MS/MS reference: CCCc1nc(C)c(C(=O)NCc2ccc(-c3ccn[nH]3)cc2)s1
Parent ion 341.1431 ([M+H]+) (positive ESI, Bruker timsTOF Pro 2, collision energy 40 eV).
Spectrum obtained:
peak_mz	157.077	128.063	142.069	113.030	129.070	168.049	127.055	185.075
height	100	9	9	7	6	4	4	2
